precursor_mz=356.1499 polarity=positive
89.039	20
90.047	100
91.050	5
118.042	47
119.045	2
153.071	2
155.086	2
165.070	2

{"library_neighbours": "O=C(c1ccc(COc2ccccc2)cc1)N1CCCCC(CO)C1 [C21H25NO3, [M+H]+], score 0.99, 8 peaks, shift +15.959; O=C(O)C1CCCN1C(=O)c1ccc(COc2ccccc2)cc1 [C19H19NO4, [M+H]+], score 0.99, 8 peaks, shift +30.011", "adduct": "[M+H]+", "formula": "C20H21NO5", "smiles": "O=C(O)CC1COCCN1C(=O)c1ccc(COc2ccccc2)cc1", "instrument": "Bruker timsTOF Pro 2", "collision_energy": "60 eV", "ccs": "190.0"}
